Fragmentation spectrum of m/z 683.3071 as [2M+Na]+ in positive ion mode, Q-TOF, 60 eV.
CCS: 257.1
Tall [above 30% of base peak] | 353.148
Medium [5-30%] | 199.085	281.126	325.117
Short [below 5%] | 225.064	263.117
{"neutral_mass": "330.1580", "formula": "C18H22N2O4", "smiles": "CCOC(=O)C1(C(=O)Nc2cccc(N3CCCC3=O)c2)CCC1"}
